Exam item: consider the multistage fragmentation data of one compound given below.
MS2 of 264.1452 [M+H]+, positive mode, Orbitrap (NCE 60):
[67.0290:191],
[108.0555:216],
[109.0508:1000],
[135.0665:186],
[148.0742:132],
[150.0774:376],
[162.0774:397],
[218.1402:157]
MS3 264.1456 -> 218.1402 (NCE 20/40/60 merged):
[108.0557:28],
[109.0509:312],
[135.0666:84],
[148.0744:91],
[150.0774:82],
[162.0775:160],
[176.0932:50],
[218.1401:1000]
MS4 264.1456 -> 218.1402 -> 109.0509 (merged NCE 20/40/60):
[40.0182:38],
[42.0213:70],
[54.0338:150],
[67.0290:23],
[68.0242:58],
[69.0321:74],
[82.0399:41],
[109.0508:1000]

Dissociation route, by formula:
C12H18N5O2+ -(CH2O2)-> C11H16N5+
Neutral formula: C12H17N5O2
Which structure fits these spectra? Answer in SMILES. CCCCC(Nc1cc(C)nc2ncnn12)C(=O)O
